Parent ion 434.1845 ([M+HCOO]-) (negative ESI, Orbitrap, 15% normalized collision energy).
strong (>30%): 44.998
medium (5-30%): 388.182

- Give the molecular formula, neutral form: C19H24FN5O3
- What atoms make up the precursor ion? C20H25FN5O5-
- Proposed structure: Cn1ccc(N2CCCC(NC(=O)NC(CO)Cc3ccc(F)cc3)C2=O)n1
